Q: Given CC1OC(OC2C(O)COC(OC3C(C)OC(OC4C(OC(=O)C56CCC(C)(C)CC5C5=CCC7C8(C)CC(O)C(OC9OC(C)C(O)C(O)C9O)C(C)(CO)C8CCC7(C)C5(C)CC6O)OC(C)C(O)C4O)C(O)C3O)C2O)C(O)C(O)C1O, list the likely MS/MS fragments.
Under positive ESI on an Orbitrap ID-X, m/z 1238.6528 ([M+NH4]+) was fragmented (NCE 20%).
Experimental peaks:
111.0438 42, 129.0546 18, 239.0913 46, 257.1024 37, 275.1126 17, 279.1074 15, 293.1231 100, 451.3215 16, 469.3293 25, 487.3412 45
